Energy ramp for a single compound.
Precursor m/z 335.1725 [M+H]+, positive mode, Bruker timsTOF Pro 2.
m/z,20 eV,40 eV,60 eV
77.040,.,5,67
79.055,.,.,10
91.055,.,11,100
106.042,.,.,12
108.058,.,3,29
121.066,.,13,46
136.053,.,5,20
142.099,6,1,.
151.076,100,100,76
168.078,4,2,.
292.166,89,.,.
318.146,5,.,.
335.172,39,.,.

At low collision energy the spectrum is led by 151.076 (C9H11O2+); at high energy, 91.055 (C7H7+) takes over.
FORMULA	C16H22N4O4
SMILES	COCCn1ccc(NC(=O)NCc2cc(OC)cc(OC)c2)n1
